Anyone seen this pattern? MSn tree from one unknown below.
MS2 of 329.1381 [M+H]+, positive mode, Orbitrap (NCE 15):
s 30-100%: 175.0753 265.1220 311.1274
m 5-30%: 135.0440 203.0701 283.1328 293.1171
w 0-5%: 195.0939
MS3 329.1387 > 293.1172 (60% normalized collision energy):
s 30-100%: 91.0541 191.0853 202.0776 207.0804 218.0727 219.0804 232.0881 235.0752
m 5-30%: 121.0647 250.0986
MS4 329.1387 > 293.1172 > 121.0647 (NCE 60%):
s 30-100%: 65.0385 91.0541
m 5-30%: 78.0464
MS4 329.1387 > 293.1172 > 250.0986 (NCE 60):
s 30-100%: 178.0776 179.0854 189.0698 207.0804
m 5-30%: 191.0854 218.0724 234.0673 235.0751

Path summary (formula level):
C19H21O5+ -(H4O2)-> C19H17O3+ -(C11H8O2)-> C8H9O+
C19H21O5+ -(H4O2)-> C19H17O3+ -(C2H3O)-> C17H14O2+
{"formula": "C19H20O5", "class": "Phenylpropanoids and polyketides > Stilbenes", "smiles": "COc1ccccc1C(=O)C(CCC(=O)O)c1ccccc1OC"}
